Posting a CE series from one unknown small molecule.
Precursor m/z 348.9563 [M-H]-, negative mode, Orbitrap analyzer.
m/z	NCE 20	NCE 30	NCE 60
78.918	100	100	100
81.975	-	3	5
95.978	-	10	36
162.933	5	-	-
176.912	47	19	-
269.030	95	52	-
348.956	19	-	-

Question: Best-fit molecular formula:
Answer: C10H9BrF2N4OS
Question: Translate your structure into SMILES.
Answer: Cc1cc(C(F)F)nn1CC(=O)Nc1ncc(Br)s1
